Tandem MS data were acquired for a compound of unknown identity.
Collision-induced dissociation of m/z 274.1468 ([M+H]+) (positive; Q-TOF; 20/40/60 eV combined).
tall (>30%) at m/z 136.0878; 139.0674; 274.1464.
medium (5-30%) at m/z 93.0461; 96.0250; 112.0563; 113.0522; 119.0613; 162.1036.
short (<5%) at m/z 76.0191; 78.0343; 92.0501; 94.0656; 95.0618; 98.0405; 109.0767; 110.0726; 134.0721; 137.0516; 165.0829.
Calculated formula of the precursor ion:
C14H17FN5+
Fragment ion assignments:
162.1036 C9H12N3+; 139.0674 C7H8FN2+; 136.0878 C7H10N3+; 119.0613 C7H7N2+; 113.0522 C5H6FN2+; 96.0250 C5H3FN+; 93.0461 C5H5N2+; 76.0191 C5H2N+
What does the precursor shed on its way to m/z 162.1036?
C5H5FN2
Molecular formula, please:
C14H16FN5
Structural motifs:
aniline nitrogen, pyridine, piperazine, pyrimidine, aryl fluoride
Molecular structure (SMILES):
Cc1ccnc(N2CCN(c3ncccc3F)CC2)n1
Name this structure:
2-[4-(3-fluoropyridin-2-yl)piperazin-1-yl]-4-methylpyrimidine
